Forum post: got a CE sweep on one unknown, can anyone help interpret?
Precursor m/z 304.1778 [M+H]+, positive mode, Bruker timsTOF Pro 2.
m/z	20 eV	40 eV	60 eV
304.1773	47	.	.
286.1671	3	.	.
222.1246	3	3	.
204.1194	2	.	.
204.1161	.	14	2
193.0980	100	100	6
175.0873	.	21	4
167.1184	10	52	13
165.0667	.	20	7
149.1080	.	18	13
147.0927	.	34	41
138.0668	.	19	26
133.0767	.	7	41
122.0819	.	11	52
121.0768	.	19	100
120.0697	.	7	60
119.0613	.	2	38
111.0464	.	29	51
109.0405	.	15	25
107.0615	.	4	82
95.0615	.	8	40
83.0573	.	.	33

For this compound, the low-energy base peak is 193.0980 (C10H13N2O2+) and the high-energy base peak is 121.0768 (C7H9N2+).
Q: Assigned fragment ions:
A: 204.1161 C11H14N3O+, 193.0980 C10H13N2O2+, 175.0873 C10H11N2O+, 167.1184 C9H15N2O+, 165.0667 C8H9N2O2+, 149.1080 C9H13N2+, 147.0927 C9H11N2+, 138.0668 C6H8N3O+
Q: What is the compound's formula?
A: C15H21N5O2
Q: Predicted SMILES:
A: O1CCCC(C(=O)Nc2cc(C)n(C)n2)C1c1nccn1C
